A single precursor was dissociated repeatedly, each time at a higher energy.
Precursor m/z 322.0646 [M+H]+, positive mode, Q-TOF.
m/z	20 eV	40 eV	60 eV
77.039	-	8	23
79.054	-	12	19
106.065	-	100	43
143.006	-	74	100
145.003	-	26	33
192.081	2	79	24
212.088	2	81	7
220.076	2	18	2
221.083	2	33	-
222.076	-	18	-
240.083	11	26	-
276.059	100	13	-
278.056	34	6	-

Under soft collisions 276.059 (C15H12ClFNO+) leads; under hard collisions 143.006 (C7H5ClF+) leads.
{"fragments": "276.059 C15H12ClFNO+; 240.083 C15H11FNO+; 221.083 C15H11NO+; 212.088 C14H11FN+; 143.006 C7H5ClF+; 106.065 C7H8N+; 79.054 C6H7+; 77.039 C6H5+", "formula": "C16H13ClFNO3", "smiles": "O=C(Cc1c(F)cccc1Cl)Nc1cccc(CC(=O)O)c1"}
